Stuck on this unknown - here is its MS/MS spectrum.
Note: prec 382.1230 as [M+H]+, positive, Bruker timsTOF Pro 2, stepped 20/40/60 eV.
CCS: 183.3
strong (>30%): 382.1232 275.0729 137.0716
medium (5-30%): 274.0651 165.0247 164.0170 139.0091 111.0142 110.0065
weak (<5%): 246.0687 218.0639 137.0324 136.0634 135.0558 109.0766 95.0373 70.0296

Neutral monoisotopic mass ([M+H]+): 382.1230 - 1.0073 = 381.1157 Da
Candidates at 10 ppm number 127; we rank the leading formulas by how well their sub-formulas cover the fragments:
C13H19N9OS2 +0.9 ppm, 99%
C10H20FN9O2S2 -2.1 ppm, 99%
C20H19N3O3S +2.7 ppm, 97%
C20H19N3O3S and C13H19N9OS2 tie on the fragments. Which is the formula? C20H19N3O3S (+2.7 ppm, RDBE 13).
Explained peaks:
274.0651 C13H12N3O2S+, loss of C7H8O
165.0247 C8H7NOS+, loss of C12H13N2O2
164.0170 C8H6NOS+, loss of C12H14N2O2
139.0091 C6H5NOS+, loss of C14H15N2O2
137.0716 C7H9N2O+, loss of C13H11NO2S
111.0142 C5H5NS+, loss of C15H15N2O3
110.0065 C5H4NS+, loss of C15H16N2O3
Fragment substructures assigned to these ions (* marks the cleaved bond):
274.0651 *Cc1nc(CC(=O)N2CCOc3ccncc32)cs1
139.0091 *Cc1nc(CC(*)=O)cs1
137.0716 *N1CCOc2ccncc21
111.0142 *Cc1csc(C*)n1
Result: 2-{2-[(4-methylphenoxy)methyl]-1,3-thiazol-4-yl}-1-{2H,3H,4H-pyrido[4,3-b][1,4]oxazin-4-yl}ethan-1-one | C20H19N3O3S | Cc1ccc(OCc2nc(CC(=O)N3CCOc4ccncc43)cs2)cc1
